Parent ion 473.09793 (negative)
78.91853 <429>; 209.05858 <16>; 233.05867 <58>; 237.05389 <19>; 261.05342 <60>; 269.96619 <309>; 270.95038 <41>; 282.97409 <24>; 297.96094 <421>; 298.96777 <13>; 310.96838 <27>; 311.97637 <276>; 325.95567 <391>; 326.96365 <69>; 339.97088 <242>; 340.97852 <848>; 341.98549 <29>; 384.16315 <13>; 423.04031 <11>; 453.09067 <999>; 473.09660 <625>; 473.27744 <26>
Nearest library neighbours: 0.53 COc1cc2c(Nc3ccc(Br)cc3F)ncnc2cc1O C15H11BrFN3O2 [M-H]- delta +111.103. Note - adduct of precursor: [M-H]-. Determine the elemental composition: C22H24BrFN4O2. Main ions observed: 453.09067 C22H22BrN4O2-; 340.97852 C15H8BrN3O2-; 325.95567 C14H5BrN3O2-; 311.97637 C14H7BrN3O-; 78.91853 Br-. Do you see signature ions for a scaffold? 78.91853 = bromide. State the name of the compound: Vandetanib. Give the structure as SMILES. c1(OCC2CCN(C)CC2)cc2ncnc(Nc3ccc(Br)cc3F)c2cc1OC. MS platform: Orbitrap ID-X. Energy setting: stepped or merged NCE 20/30/60.
